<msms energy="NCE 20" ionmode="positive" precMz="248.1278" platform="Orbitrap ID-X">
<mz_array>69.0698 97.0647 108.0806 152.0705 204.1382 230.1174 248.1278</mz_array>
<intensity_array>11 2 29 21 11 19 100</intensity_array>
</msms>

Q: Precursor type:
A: [M+H]+
Q: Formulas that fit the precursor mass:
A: C12H19F2NS (-0.4 ppm), C14H17NO3 (-1.3 ppm), C8H18N5O2P (+2.9 ppm), C7H17N7OS (-4.1 ppm); 7 CHNOPSFCl formulas within 5 ppm
Q: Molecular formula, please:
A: C14H17NO3
Q: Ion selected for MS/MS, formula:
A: C14H18NO3+
Q: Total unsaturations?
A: 7
Q: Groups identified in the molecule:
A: carboxylic acid, amide, benzene ring
Q: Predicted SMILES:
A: Cc1cc(NC(=O)C2CCCC2)ccc1C(=O)O
